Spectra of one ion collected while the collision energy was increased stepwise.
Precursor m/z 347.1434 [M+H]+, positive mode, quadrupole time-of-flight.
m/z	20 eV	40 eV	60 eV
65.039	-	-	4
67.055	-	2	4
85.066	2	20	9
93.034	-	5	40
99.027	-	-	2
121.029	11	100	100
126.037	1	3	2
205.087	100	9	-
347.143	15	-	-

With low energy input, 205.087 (C12H13O3+) is the prominent product ion; with high energy input, 121.029 (C7H5O2+) is.
{"formula": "C18H22N2O3S", "smiles": "CCc1cnc(CNC(=O)c2ccc(OCC3CCCO3)cc2)s1"}
